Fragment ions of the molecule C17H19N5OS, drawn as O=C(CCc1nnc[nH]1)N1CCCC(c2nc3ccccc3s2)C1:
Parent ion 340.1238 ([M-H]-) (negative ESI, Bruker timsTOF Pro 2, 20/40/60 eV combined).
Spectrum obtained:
mass | I(rel) %
---: | ---:
81.034 | 5
94.042 | 27
121.052 | 21
122.036 | 51
134.007 | 17
139.063 | 100
188.054 | 61
340.124 | 52
